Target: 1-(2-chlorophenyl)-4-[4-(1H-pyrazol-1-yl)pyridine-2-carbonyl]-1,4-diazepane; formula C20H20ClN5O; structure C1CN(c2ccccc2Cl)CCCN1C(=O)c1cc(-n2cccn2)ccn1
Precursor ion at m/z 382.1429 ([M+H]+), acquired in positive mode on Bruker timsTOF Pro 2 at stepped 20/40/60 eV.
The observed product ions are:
strong (>30%): 144.0561 [C8H6N3+] 229.1089 [C12H13N4O+] 382.1426 [C20H21ClN5O+]
medium (5-30%): 201.0775 [C10H9N4O+] 172.0509 [C9H6N3O+] 130.0655 [C9H8N+] 76.0183 [C5H2N+] 171.0672 [C9H7N4+]
